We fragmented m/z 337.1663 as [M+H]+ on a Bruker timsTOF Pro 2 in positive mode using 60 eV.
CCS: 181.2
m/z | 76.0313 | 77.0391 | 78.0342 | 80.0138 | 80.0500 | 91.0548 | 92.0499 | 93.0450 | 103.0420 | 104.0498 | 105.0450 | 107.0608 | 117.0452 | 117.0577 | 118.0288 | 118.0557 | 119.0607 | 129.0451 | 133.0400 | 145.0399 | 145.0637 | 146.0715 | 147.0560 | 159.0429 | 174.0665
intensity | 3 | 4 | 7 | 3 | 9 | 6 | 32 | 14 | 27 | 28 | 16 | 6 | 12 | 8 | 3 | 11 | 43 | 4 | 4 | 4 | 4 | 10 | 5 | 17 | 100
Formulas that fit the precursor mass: C12H20N10S (-0.9 ppm), C19H20N4O2 (+1.2 ppm), C16H21FN4O3 (-2.2 ppm); 45 CHNOPSFCl formulas within 10 ppm
Formula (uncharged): C19H20N4O2
Structure, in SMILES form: Cn1ncc(C(=O)N2CCC(Oc3ccccc3)C2)c1-n1cccc1
